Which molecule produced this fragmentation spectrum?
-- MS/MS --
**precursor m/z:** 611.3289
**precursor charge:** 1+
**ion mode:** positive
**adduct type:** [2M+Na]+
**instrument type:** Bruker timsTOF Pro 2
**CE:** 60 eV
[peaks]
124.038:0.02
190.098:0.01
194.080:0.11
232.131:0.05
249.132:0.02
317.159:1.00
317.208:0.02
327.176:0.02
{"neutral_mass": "294.1692", "fragments": "317.159 C14H22N4NaO3+; 232.131 C12H19NNaO2+", "formula": "C14H22N4O3", "groups": "amide, alcohol, piperidine", "smiles": "O=C(COCC1CC1)N1CCCC(O)(Cn2ccnn2)C1"}
